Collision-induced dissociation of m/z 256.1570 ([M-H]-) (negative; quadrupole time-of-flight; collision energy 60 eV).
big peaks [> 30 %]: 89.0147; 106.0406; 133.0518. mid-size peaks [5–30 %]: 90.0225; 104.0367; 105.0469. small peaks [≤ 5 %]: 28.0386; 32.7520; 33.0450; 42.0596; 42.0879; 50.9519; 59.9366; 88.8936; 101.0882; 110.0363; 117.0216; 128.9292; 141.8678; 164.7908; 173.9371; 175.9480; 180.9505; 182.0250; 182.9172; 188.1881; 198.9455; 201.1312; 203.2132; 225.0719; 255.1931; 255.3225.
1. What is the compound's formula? C14H19N5
2. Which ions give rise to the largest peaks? 133.0518 C6H5N4-; 117.0216 C5HN4-
3. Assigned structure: Cc1nnc2ccc(NCCC3=CCCCC3)nn12
